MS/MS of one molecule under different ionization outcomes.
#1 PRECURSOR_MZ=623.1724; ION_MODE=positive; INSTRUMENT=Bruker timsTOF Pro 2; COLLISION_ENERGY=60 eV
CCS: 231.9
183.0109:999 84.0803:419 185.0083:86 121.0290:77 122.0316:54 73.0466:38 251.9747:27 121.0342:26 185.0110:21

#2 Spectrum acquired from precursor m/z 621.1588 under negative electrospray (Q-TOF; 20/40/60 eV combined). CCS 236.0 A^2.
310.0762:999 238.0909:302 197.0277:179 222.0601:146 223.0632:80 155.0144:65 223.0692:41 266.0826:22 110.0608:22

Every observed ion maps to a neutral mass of 311.0826 from 623.1724 as [2M+H]+; 311.0830 from 621.1588 as [2M-H]-.
Question: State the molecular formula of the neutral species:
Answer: C14H17NO5S
Question: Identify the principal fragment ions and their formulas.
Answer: from the [2M-H]- precursor, 310.0762 C14H16NO5S-; 238.0909 C12H16NO2S-; 222.0601 C11H12NO2S-
Question: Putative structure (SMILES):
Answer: CC(C(=O)O)N(C(=O)c1ccc(S(C)(=O)=O)cc1)C1CC1
